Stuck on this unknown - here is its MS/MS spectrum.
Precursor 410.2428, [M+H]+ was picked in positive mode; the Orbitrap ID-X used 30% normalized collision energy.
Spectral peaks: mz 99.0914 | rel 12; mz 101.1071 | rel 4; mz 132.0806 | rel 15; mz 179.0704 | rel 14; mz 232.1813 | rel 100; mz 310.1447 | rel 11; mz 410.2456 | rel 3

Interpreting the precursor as [M+H]+ gives M = 410.2428 - 1.0073, i.e. 409.2355 Da.
Filtering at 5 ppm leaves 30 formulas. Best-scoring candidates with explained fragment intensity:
C22H33F2N3S -2.0 ppm, 100%
C24H31N3O3 -2.5 ppm, 100%
C16H33ClFN7O2 -3.2 ppm, 90%
C17H31N9OS -4.2 ppm, 100%
C19H34F3N3OS -4.8 ppm, 90%
Parsimony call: C24H31N3O3 (-2.5 ppm, RDBE 11) beats C22H33F2N3S, which covers the fragments equally but needs more heteroatom kinds.
With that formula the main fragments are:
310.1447 C19H20NO3+, loss of C5H12N2
232.1813 C14H22N3+, loss of C10H10O3
179.0704 C10H11O3+, loss of C14H21N3
132.0806 C9H10N+, loss of C15H22N2O3
99.0914 C5H11N2+, loss of C19H21NO3
Give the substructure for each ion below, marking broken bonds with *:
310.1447 *Cc1ccc2c(c1)CN(C(=O)c1cc(C(C)C)c(O)cc1O)C2
232.1813 *N1Cc2ccc(CN3CCN(C)CC3)cc2C1
179.0704 *C(=O)c1cc(C(C)C)c(O)cc1O
132.0806 *Cc1ccc2c(c1)CN(*)C2
Here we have Onalespib, C24H31N3O3, whose SMILES is CC(C)c1cc(C(=O)N2Cc3ccc(CN4CCN(C)CC4)cc3C2)c(O)cc1O.
Class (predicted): Benzene and substituted derivatives / Benzoic acids and derivatives
